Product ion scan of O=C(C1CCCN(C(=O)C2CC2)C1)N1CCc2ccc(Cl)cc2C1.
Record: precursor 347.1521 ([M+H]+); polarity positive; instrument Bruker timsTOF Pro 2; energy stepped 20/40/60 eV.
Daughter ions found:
347.153 <100> C19H24ClN2O2+; 180.103 <46> C10H14NO2+; 84.081 <33> C5H10N+; 112.076 <30> C6H10NO+
279.127 <21> C15H20ClN2O+; 152.108 <19> C9H14NO+; 168.058 <15> C9H11ClN+; 250.100 <2> C14H17ClNO+
